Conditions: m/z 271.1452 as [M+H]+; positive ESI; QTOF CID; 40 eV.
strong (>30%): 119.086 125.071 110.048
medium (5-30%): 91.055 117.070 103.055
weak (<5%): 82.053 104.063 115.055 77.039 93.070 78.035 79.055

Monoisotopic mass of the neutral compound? 270.1368
What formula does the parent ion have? C16H19N2O2+
What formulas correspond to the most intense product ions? 125.071 C6H9N2O+, 119.086 C9H11+, 117.070 C9H9+, 110.048 C5H6N2O+, 91.055 C7H7+
Ion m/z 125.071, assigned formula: C6H9N2O+
Proposed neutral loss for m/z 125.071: C10H10O
Class-specific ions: 91.055 = benzyl/tropylium
What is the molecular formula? C16H18N2O2
What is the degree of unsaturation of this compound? 9
Which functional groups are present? amide; methoxy; benzene ring; pyridine
Deduced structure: COc1cccnc1NC(=O)C(C)c1cccc(C)c1
